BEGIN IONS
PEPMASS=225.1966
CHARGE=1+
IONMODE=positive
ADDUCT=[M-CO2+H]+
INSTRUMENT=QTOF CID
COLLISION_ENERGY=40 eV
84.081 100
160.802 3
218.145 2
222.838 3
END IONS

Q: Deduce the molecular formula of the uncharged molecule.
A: C14H24N2O3
Q: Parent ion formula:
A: C13H25N2O+
Q: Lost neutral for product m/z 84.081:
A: C8H15NO
Q: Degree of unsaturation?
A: 4
Q: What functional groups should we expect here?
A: carboxylic acid; amide; tertiary amine; pyrrolidine
Q: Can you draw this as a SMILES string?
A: CN(C(=O)CN1CCC(C(=O)O)C1)C1CCCCC1
